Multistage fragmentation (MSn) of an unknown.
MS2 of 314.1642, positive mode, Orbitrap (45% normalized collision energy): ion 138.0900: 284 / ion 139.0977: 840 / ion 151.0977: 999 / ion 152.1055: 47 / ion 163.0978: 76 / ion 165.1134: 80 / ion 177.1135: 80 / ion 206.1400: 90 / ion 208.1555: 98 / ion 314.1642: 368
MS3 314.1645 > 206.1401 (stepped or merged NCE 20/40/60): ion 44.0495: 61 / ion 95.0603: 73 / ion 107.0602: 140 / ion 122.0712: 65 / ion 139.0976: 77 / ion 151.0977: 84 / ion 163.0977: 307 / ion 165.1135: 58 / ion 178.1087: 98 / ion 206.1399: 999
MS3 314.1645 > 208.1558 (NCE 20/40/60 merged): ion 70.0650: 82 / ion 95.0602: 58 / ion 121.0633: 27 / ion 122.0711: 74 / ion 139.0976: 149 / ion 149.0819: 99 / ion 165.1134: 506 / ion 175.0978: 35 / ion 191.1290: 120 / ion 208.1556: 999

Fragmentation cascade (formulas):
C13H24N5O2S+ -(C3H8O2S)-> C10H16N5+
C13H24N5O2S+ -(C3H6O2S)-> C10H18N5+
adduct	[M+H]+
formula	C13H23N5O2S
smiles	CCCS(=O)(=O)N1CCN(c2cc(N(C)C)cnn2)CC1
